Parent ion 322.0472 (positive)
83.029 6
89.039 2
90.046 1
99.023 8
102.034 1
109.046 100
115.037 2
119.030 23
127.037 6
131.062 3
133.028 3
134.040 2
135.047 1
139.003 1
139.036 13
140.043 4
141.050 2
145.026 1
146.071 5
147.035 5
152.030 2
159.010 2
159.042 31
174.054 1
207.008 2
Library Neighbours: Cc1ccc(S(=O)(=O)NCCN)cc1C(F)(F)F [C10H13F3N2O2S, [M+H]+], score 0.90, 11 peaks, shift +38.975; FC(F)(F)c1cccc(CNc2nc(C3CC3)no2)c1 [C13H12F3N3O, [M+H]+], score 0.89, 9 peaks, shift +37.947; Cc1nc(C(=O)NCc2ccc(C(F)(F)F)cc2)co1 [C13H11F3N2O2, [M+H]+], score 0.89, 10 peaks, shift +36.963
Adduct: [M+H]+
Formula: C11H10F3N3O3S
Smiles: Cc1nc(NS(=O)(=O)c2ccc(C)c(C(F)(F)F)c2)no1
Instrument: Bruker timsTOF Pro 2
Collision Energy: 60 eV
Ccs: 166.3
